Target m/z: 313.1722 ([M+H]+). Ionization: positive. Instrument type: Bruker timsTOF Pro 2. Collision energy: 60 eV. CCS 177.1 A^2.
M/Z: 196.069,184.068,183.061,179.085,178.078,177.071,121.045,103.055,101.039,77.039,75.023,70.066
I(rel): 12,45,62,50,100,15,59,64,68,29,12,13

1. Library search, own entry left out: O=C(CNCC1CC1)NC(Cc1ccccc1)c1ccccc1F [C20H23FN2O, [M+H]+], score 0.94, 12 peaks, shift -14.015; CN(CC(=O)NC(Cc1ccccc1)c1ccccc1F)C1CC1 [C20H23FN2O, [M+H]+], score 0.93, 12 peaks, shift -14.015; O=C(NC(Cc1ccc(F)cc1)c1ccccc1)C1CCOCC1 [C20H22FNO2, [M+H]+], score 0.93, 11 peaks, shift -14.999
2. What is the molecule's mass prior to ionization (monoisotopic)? 312.1638
3. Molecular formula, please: C19H21FN2O
4. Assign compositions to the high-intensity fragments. 179.085 C14H11+; 178.078 C14H10+; 121.045 C8H6F+; 103.055 C8H7+; 101.039 C8H5+
5. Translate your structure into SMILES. c1cccc(CC(NC(=O)C2CCNC2)c2ccccc2F)c1
